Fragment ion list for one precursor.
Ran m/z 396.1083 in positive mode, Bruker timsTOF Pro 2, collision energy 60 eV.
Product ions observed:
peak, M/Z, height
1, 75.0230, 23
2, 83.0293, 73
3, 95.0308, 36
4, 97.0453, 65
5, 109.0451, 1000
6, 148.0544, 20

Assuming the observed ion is [M+H]+, M is 396.1083 - 1.0073 = 395.1010 Da.
Elemental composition C19H19F2NO4S (+1.9 ppm, RDBE 10), picked from 162 formulas within 10 ppm.
Subformula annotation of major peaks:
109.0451 C7H6F+, loss of C12H14FNO4S; fluorobenzyl
97.0453 C6H6F+, loss of C13H14FNO4S
83.0293 C5H4F+, loss of C14H16FNO4S
Fragment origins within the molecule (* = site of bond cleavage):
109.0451 *Cc1ccccc1F
These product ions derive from O=C(COc1ccc(F)cc1)N(Cc1ccccc1F)C1CCS(=O)(=O)C1, molecular formula C19H19F2NO4S.
